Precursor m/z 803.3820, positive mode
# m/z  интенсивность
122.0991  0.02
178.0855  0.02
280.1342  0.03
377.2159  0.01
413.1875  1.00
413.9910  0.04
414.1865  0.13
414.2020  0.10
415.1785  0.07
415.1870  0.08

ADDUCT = [2M+Na]+
FORMULA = C21H30N2O3S
SMILES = CC(=O)N(Cc1ccsc1)C1CC12CCN(C(=O)CCC1CCOC1)CC2
INSTRUMENT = Bruker timsTOF Pro 2
COLLISION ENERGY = 60 eV
CCS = 276.4
